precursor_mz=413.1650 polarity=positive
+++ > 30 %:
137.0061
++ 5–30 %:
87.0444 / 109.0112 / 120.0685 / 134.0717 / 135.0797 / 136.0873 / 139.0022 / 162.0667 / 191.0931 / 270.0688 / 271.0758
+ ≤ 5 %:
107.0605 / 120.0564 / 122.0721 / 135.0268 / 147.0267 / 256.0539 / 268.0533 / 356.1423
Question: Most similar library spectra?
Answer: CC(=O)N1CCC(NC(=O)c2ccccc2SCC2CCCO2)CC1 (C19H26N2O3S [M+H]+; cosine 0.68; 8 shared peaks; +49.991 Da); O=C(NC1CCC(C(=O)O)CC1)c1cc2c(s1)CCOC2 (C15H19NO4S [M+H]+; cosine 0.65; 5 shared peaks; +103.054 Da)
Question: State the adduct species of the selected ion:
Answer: [M+H]+
Question: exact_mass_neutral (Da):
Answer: 412.1569
Question: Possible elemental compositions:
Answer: C12H24F4N4O7 (-0.9 ppm), C21H24N4O3S (+2.0 ppm), C17H24N4O8 (-4.1 ppm); 155 CHNOPSFCl formulas within 10 ppm
Question: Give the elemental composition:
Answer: C21H24N4O3S
Question: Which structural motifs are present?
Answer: amide, lactam, thioether, benzene ring, pyridine, piperazine
Question: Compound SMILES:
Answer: O=C1CN(c2ccc(NC(=O)c3ccccc3SCC3CCCO3)cn2)CCN1
Question: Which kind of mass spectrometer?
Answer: Bruker timsTOF Pro 2
Question: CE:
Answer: 60 eV
Question: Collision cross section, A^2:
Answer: 205.4
